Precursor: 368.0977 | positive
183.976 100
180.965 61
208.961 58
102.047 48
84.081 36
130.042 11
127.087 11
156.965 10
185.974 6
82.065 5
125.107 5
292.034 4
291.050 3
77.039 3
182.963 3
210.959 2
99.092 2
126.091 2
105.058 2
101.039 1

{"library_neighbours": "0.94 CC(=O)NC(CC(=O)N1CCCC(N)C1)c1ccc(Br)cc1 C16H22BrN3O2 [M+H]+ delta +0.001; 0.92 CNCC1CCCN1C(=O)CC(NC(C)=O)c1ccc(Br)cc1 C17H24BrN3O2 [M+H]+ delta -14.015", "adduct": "[M+H]+", "formula": "C16H22BrN3O2", "precursor_ion": "C16H23BrN3O2+", "name": "N-{3-[2-(aminomethyl)pyrrolidin-1-yl]-1-(4-bromophenyl)-3-oxopropyl}acetamide", "smiles": "CC(=O)NC(CC(=O)N1CCCC1CN)c1ccc(Br)cc1", "instrument": "Bruker timsTOF Pro 2", "collision_energy": "60 eV", "ccs": "182.9"}
